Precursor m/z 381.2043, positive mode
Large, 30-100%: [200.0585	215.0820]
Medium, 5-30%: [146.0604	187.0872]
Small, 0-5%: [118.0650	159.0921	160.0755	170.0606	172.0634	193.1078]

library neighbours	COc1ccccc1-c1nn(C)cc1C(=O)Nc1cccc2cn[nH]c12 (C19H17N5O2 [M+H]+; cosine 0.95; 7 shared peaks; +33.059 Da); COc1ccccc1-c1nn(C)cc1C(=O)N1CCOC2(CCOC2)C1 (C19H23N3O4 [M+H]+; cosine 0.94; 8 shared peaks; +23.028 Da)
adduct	[M+H]+
candidate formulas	C17H30F6S (-0.6 ppm), C20H24N6O2 (+2.5 ppm), C16H32N2O6S (-2.9 ppm); 62 CHNOPSFCl formulas within 10 ppm
formula	C20H24N6O2
fragments	215.0820 C12H11N2O2+, 187.0872 C11H11N2O+, 159.0921 C10H11N2+
smiles	COc1ccccc1-c1nn(C)cc1C(=O)N1CCC(Cn2cncn2)CC1
instrument	Bruker timsTOF Pro 2
collision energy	40 eV
ccs	194.0
